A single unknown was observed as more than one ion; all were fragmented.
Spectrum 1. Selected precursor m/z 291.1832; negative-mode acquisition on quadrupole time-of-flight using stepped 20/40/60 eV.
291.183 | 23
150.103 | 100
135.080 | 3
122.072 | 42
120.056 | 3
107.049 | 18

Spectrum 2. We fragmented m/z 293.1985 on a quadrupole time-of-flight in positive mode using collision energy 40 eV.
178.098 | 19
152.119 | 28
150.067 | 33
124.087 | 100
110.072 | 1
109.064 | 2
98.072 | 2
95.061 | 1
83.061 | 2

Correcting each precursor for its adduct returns 292.1905 from 291.1832 as [M-H]-, 292.1912 from 293.1985 as [M+H]+.
1. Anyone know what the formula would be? C15H24N4O2
2. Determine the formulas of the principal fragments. from the [M-H]- precursor, 150.103 C8H12N3-, 122.072 C6H8N3-, 107.049 C7H7O-
3. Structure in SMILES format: Cn1nc(C2CCC2)cc1NC(=O)NC1(C)CCOCC1
